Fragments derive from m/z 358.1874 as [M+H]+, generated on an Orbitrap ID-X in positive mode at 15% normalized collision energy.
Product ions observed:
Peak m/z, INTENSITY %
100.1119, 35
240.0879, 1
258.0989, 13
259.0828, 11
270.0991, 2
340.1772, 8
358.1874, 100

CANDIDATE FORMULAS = C18H23N5O3 (+0.1 ppm), C17H31Cl2F2N (-0.1 ppm), C15H24FN5O4 (-3.1 ppm), C17H27NO7 (+3.8 ppm), C15H30ClF2N3S (-4.4 ppm); 22 CHNOPSFCl formulas within 5 ppm
FORMULA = C18H23N5O3
FRAGMENTS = 340.1772 C18H22N5O2+; 258.0989 C12H12N5O2+; 100.1119 C6H14N+
RDBE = 10
SMILES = CC(C)(C)C(CO)NC(=O)c1nn(-c2c[n+]([O-])ccn2)c2c1CC1CC21
NAME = Olorinab
